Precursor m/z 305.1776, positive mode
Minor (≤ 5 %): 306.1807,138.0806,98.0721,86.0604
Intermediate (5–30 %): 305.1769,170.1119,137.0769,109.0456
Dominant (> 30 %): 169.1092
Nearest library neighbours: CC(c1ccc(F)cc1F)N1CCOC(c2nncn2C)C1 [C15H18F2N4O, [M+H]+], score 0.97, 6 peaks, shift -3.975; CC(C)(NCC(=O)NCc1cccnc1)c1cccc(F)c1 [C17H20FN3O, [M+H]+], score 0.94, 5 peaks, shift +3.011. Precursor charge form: [M+H]+. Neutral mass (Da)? 304.1699. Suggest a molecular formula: C16H21FN4O. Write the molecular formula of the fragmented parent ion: C16H22FN4O+. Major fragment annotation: 169.1092 C7H13N4O+; 137.0769 C9H10F+; 109.0456 C7H6F+. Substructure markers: 109.0456 = fluorobenzyl. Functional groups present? tertiary amine, benzene ring, morpholine, aryl fluoride. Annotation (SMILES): C(C)C(c1ccc(F)cc1)N1CCOC(c2nncn2C)C1. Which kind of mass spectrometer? Bruker timsTOF Pro 2. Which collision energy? 20 eV. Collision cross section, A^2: 168.4.
